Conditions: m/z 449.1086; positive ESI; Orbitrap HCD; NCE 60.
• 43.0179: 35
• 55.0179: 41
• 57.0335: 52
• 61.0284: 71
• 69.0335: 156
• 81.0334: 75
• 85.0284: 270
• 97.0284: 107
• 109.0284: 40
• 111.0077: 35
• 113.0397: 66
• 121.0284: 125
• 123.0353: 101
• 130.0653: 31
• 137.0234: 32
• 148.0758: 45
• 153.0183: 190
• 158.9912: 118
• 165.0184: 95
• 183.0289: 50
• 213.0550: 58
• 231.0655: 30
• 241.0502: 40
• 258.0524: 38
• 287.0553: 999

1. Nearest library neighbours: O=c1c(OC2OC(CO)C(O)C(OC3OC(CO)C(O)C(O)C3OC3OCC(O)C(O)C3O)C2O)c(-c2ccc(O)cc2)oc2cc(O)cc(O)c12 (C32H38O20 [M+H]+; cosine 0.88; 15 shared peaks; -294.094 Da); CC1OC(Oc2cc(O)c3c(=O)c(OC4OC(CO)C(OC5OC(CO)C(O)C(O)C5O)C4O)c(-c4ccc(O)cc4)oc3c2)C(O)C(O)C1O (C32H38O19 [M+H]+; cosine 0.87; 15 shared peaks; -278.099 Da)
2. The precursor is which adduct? [M+H]+
3. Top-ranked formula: C21H20O11
4. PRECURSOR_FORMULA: C21H21O11+
5. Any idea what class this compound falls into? Flavonoids / Flavonoid glycosides
6. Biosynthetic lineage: Shikimates and Phenylpropanoids > Flavonoids > Flavonols
7. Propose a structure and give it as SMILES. c12c(O)cc(O)cc1oc(-c1ccc(O)cc1)c(OC1OC(CO)C(O)C(O)C1O)c2=O
8. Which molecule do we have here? Astragalin
9. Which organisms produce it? Camellia sinensis, Phaseolus vulgaris, Ginkgo biloba, Humulus lupulus and 533 more
